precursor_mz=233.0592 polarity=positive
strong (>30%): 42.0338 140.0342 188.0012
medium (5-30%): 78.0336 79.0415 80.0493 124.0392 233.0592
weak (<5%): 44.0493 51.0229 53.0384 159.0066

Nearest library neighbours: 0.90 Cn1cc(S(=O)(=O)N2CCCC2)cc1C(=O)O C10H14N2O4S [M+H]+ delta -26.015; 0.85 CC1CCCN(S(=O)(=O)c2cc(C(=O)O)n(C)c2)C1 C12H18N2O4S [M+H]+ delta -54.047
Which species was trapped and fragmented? [M+H]+
Formula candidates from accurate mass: C8H12N2O4S (+0.6 ppm), C8H10ClFN4O (-3.4 ppm), C11H8F4O (+3.4 ppm); 13 CHNOPSFCl formulas within 5 ppm
Suggest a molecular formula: C8H12N2O4S
Product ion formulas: 188.0012 C6H6NO4S+; 124.0392 C6H6NO2+; 42.0338 C2H4N+
What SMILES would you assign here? CN(C)S(=O)(=O)c1cc(C(=O)O)n(C)c1
MS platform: Orbitrap ID-X, MSn scans merged into one pseudo-MS2
Energy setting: merged NCE 20/30/40/60
